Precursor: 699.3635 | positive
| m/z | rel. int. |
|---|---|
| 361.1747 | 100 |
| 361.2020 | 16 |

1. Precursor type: [2M+Na]+
2. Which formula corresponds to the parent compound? C18H22N6O
3. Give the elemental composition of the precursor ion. C36H44N12NaO2+
4. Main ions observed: 361.1747 C18H22N6NaO+
5. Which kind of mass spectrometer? Bruker timsTOF Pro 2
6. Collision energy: 20 eV
7. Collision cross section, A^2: 257.7
